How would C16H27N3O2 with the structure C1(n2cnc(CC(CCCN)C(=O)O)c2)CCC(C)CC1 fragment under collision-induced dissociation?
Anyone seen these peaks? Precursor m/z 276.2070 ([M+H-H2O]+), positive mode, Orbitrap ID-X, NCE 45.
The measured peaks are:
55.0540|8
135.0918|2
162.1026|14
180.1134|100
276.2082|10
